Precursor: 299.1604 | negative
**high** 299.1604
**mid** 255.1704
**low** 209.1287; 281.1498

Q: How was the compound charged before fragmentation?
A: [M-H]-
Q: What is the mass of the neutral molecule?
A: 300.1685
Q: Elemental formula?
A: C14H24N2O5
Q: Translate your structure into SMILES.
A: CCOC(=O)N1CCC(NC(=O)CC(C)CC(=O)O)CC1
Q: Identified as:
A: 5-{[1-(ethoxycarbonyl)piperidin-4-yl]amino}-3-methyl-5-oxopentanoic acid
Q: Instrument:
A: Orbitrap ID-X
Q: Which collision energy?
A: NCE 20
